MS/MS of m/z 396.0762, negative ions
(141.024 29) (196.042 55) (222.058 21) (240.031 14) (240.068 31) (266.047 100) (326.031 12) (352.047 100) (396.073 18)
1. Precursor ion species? [M-H]-
2. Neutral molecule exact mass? 397.0831
3. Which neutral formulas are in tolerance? C11H9F6N9O (+0.1 ppm), C17H19NO8S (+0.9 ppm), C17H17ClFN3O5 (-1.5 ppm), C17H13FN7O2P (-4.4 ppm), C10H22ClFN3O8P (+4.5 ppm); 91 CHNOPSFCl formulas within 5 ppm
4. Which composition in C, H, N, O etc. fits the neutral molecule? C17H19NO8S
5. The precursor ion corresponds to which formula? C17H18NO8S-
6. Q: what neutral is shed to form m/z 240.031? C4H12O4S
7. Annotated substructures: ester; lactam; alcohol; thioether
8. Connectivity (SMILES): Cc1oc(=O)oc1COC(=O)C1=C(C2CCCO2)SC2C(C(C)O)C(=O)N12
9. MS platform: Orbitrap ID-X
10. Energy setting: 15% (normalized)
